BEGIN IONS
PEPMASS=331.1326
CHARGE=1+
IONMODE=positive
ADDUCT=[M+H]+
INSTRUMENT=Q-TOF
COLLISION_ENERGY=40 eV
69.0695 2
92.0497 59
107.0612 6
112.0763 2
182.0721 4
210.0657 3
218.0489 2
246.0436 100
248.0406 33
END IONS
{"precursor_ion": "C17H20ClN4O+", "neutral_losses": "C5H11N (piperidine) to 246.0436", "formula": "C17H19ClN4O", "smiles": "O=C(c1cnc(NCc2cccnc2)c(Cl)c1)N1CCCCC1"}
